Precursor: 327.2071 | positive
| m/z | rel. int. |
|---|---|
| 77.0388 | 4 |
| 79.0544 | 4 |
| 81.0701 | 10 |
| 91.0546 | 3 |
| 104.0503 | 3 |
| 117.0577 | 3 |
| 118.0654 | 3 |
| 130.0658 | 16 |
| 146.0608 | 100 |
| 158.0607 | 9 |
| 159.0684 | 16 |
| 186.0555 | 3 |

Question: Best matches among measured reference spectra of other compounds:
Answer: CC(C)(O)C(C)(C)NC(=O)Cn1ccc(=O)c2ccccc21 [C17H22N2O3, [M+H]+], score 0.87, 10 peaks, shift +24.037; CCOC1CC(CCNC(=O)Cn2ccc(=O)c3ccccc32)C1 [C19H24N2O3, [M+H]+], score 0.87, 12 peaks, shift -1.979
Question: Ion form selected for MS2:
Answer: [M+H]+
Question: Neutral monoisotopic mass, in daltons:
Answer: 326.1994
Question: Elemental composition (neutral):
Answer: C20H26N2O2
Question: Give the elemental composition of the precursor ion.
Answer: C20H27N2O2+
Question: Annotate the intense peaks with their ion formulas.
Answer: 159.0684 C10H9NO+, 146.0608 C9H8NO+, 130.0658 C9H8N+
Question: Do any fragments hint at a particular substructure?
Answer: 77.0388 = phenyl
Question: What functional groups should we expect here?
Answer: amide; benzene ring; pyridine
Question: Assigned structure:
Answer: O=C(Cn1ccc(=O)c2ccccc21)NCCCC1CCCCC1
Question: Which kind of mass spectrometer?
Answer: Bruker timsTOF Pro 2
Question: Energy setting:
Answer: 60 eV
Question: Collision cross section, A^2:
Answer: 189.6
